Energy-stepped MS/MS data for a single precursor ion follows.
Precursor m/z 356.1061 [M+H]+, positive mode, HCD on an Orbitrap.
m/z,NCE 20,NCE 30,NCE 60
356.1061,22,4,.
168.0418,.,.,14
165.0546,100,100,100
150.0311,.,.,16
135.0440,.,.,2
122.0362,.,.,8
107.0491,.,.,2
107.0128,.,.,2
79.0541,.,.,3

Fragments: 165.0546 C9H9O3+, 150.0311 C8H6O3+
Formula: C18H17N3O3S
Smiles: COc1cccc(OC)c1C(=O)Nc1nnc(-c2ccccc2C)s1
